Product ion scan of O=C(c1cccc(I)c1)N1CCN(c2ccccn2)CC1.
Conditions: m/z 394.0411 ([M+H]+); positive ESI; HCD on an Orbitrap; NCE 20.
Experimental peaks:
121.0759	3	C7H9N2+
162.1025	7	C9H12N3+
230.9303	39	C7H4IO+
273.9725	4	C9H9INO+
394.0405	100	C16H17IN3O+
